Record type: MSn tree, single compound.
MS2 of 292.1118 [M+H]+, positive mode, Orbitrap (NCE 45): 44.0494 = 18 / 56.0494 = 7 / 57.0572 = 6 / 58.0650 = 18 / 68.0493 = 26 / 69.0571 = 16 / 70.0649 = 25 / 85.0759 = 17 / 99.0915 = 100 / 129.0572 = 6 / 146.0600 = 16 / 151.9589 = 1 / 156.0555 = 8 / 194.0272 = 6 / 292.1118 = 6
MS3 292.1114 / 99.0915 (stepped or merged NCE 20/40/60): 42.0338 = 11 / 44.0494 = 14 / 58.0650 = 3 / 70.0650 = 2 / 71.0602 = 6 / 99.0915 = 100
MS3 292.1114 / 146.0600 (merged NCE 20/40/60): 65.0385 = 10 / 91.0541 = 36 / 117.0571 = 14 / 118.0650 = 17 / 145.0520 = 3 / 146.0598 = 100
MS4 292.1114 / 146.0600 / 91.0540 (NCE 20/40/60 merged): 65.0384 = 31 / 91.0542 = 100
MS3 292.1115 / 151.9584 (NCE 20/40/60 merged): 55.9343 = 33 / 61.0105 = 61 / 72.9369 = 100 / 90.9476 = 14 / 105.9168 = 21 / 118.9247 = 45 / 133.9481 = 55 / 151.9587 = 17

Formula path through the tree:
C14H18N3O2S+, minus C9H7NO2S gives C5H11N2+
- So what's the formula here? C14H17N3O2S
- SMILES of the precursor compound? O=S(=O)(c1cccc2cnccc12)N1CCCNCC1
- What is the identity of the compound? Fasudil
